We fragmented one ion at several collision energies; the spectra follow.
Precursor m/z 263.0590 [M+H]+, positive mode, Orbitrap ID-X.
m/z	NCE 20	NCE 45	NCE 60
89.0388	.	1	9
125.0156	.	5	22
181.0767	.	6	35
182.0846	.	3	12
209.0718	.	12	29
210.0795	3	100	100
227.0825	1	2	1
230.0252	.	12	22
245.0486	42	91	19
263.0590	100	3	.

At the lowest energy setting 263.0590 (C13H12ClN2O2+) is the base peak; at the highest, 210.0795 (C13H10N2O+) is.
{"fragments": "245.0486 C13H10ClN2O+; 230.0252 C12H7ClN2O+; 210.0795 C13H10N2O+; 209.0718 C13H9N2O+; 182.0846 C12H10N2+; 181.0767 C12H9N2+; 125.0156 C7H6Cl+", "formula": "C13H11ClN2O2", "smiles": "Cc1c(Cl)cccc1Nc1ncccc1C(=O)O", "name": "Clonixin"}
